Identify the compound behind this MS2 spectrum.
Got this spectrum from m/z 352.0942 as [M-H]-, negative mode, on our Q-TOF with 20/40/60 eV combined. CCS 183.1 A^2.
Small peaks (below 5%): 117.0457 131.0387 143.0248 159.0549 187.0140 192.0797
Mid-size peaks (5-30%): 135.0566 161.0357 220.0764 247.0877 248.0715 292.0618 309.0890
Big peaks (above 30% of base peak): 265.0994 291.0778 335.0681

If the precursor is [M-H]-, then M = 352.0942 + 1.0073 = 353.1015 Da.
Against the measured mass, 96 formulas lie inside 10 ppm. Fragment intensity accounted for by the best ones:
C18H15N3O5 +0.9 ppm, 99%
C11H15N9O3S -1.1 ppm, 98%
C13H18F3N3O3S -1.8 ppm, 98%
C13H16ClN7O3 +3.3 ppm, 98%
C13H15F4N3O4 +4.6 ppm, 99%
Coverage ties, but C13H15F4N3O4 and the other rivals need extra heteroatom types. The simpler C18H15N3O5 is right (+0.9 ppm; RDBE 13).
My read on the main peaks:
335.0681 C18H11N2O5-, loss of ammonia (H3N)
309.0890 C17H13N2O4-, loss of isocyanic acid (CHNO)
292.0618 C17H10NO4-, loss of CH4N2O
291.0778 C17H11N2O3-, loss of CH3NO2
265.0994 C16H13N2O2-, loss of C2HNO3
248.0715 C16H10NO2-, loss of C2H4N2O3
220.0764 C15H10NO-, loss of C3H4N2O4
161.0357 C8H5N2O2-, loss of C10H9NO3
135.0566 C7H7N2O-, loss of C11H7NO4
Observed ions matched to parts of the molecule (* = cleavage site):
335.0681 *C(=O)NC(=O)c1cccc(NC(=O)C2Cc3ccccc3C(=O)O2)c1
309.0890 *NC(=O)c1cccc(NC(=O)C2Cc3ccccc3C(=O)O2)c1
292.0618 *C(=O)c1cccc(NC(=O)C2Cc3ccccc3C(=O)O2)c1
161.0357 *c1cccc(C(=O)NC(N)=O)c1
Note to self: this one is C(N)(=O)NC(=O)c1cccc(NC(=O)C2Cc3ccccc3C(=O)O2)c1, C18H15N3O5.
